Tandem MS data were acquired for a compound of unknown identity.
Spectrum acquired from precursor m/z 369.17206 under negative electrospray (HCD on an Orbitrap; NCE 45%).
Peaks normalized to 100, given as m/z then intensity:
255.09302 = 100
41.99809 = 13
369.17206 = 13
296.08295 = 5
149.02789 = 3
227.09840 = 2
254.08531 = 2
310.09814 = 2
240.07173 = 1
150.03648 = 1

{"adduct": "[M-H]-", "formula": "C20H23FN4O2", "name": "N-Desethyl Sunitinib", "smiles": "CCNCCNC(=O)c1c(C)[nH]c(C=C2C(=O)Nc3ccc(F)cc32)c1C"}
